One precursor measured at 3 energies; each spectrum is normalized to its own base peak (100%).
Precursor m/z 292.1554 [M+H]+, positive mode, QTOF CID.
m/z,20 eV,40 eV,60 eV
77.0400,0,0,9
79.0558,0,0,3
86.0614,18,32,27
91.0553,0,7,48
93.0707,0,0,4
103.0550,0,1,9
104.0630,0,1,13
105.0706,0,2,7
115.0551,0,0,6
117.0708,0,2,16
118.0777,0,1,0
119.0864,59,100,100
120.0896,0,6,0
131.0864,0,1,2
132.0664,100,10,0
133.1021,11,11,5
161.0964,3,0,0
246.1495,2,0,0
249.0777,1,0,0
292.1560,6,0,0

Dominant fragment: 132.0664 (C5H10NO3+) at low energy, 119.0864 (C9H11+) at high energy.
Fragments	133.1021 C10H13+; 132.0664 C5H10NO3+; 119.0864 C9H11+; 117.0708 C9H9+; 104.0630 C8H8+; 91.0553 C7H7+; 86.0614 C4H8NO+
Formula	C16H21NO4
Smiles	Cc1ccc(CCC(=O)N2CCOCC2C(=O)O)c(C)c1
